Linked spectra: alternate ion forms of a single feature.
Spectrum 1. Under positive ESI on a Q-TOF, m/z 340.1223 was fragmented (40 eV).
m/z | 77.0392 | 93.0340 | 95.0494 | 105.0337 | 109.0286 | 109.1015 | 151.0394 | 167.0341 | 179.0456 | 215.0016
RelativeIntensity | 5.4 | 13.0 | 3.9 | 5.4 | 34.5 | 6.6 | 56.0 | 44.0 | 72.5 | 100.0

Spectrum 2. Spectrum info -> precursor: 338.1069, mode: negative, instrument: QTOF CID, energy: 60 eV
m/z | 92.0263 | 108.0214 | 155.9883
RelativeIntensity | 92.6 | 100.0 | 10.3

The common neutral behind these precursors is 339.1150 from 340.1223 as [M+H]+, 339.1142 from 338.1069 as [M-H]-.
{"formula": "C16H21NO5S", "fragments": "from the [M-H]- precursor, 155.9883 C6H4O3S-, 92.0263 C6H4O-", "smiles": "O=C(O)COc1ccc(S(=O)(=O)N2CCC3CCCCC32)cc1"}
